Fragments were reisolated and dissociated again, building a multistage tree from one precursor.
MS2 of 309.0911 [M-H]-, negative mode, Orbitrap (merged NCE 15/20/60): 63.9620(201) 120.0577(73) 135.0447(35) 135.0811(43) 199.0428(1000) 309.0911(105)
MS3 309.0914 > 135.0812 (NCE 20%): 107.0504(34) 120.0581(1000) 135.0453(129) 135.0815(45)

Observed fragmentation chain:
C14H17N2O4S- -(C5H6N2O3S)-> C9H11O-
Formula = C14H18N2O4S
Smiles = c1(C)cc(C)c(OC)c(S(=O)(=O)Nc2c(C)noc2C)c1
